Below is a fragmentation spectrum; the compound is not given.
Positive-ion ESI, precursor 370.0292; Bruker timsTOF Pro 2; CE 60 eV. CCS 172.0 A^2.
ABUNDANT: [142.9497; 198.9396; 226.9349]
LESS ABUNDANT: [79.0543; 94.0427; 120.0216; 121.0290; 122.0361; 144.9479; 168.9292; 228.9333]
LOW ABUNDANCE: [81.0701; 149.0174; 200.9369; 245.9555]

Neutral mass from [M+H]+: 370.0292 - 1.0073 = 369.0219 Da.
Elemental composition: C15H16BrNO5, +2.0 ppm, RDBE 8.
My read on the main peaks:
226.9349 C8H4BrO3+, loss of C7H13NO2
198.9396 C7H4BrO2+, loss of C8H13NO3
168.9292 C6H2BrO+, loss of C9H15NO4
142.9497 C5H4Br+, loss of C10H13NO5
122.0361 C7H6O2+, loss of C8H11BrNO3
The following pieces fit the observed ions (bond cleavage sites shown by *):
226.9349 *C(=O)c1cc2c(cc1Br)OCO2
198.9396 *c1cc2c(cc1Br)OCO2
122.0361 *c1cc2c(cc1*)OCO2
Hit: 4-(6-bromo-1,3-dioxaindane-5-amido)cyclohexane-1-carboxylic acid, C15H16BrNO5, O=C(NC1CCC(C(=O)O)CC1)c1cc2c(cc1Br)OCO2
